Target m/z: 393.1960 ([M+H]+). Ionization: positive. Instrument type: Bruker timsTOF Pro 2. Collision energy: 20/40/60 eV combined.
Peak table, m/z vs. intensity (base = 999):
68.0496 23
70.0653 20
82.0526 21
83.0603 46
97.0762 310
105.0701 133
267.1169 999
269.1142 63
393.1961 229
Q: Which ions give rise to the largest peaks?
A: 267.1169 C13H19N2O2S+; 105.0701 C8H9+; 97.0762 C5H9N2+
Q: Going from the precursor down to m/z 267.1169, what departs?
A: C6H10N2O
Q: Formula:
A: C19H28N4O3S
Q: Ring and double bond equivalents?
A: 8
Q: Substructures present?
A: tertiary amine; sulfonamide; benzene ring; piperazine
Q: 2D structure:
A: N1(Cc2noc(C(C)(C)C)n2)CCN(S(=O)(=O)c2cc(C)ccc2C)CC1
